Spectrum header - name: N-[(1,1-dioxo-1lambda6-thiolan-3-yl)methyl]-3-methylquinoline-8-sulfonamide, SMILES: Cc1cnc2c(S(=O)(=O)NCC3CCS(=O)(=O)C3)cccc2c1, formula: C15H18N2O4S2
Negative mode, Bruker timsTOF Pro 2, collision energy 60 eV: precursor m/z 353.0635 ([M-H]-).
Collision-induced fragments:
#mz;height
157.076;100
63.963;68
158.061;25
142.065;18
181.969;7
221.042;6
CCS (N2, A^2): 181.9
